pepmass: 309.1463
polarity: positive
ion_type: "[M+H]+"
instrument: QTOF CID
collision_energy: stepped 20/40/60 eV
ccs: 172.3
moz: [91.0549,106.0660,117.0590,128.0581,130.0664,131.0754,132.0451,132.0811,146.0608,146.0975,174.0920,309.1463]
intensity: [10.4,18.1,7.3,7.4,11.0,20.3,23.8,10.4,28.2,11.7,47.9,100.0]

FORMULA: C16H16N6O
SMILES: O=C(Nc1cccc(CNc2ncnc3[nH]ncc23)c1)C1CC1
